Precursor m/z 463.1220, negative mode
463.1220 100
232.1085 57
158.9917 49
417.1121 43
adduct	[M+Cl]-
neutral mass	428.1530
candidate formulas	C18H25FN4O5S (-0.9 ppm), C13H24Cl2F2N10 (-1.1 ppm), C19H31Cl2FO5 (-1.5 ppm), C12H28Cl2F2N6O4 (+2.1 ppm), C24H20F4N2O (+3.3 ppm); 102 CHNOPSFCl formulas within 5 ppm
formula	C18H25FN4O5S
smiles	NC(=O)N1CCCC(CNC(=O)C2CC(O)CN2S(=O)(=O)c2ccc(F)cc2)C1
instrument	Orbitrap ID-X
collision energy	NCE 20/30/60 merged
